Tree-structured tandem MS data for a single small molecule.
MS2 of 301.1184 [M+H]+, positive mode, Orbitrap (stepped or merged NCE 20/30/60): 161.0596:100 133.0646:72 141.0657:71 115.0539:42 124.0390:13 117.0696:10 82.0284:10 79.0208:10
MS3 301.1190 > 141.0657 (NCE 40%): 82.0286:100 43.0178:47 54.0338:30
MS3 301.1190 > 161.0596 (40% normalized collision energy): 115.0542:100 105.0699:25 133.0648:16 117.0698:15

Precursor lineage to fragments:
C16H17N2O4+ -(C10H8O2)-> C6H9N2O2+
C16H17N2O4+ -(C6H8N2O2)-> C10H9O2+
Formula: C16H16N2O4
Smiles: Cc1noc(C)c1C(=O)NC1(C(=O)O)CCc2ccccc21
